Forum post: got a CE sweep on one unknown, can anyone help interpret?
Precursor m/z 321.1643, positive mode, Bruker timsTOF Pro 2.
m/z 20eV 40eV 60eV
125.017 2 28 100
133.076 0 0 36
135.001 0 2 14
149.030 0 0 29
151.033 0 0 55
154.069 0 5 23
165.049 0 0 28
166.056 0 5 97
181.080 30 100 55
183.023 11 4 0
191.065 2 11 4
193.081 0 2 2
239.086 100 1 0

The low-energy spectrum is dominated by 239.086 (C11H15N2O2S+), the high-energy spectrum by 125.017 (C5H5N2S+).
Which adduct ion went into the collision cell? [M+H]+
Which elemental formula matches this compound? C17H24N2O2S
Structural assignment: CC(C)(C)c1cc(NC(=O)COC2CCCCC2)c(C#N)s1
Annotated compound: N-(5-tert-butyl-2-cyanothiophen-3-yl)-2-(cyclohexyloxy)acetamide
